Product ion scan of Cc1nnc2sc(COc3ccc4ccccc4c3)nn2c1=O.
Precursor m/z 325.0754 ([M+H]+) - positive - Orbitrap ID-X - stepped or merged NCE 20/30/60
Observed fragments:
WEAK: 131.0601. MEDIUM: 69.0079,42.0336,144.0225,297.0811 [C15H13N4OS+],72.9977,154.0307 [C5H6N4S+]. STRONG: 182.0257 [C6H6N4OS+],325.0752 [C16H13N4O2S+],57.9868,144.0568 [C10H8O+],182.0601.
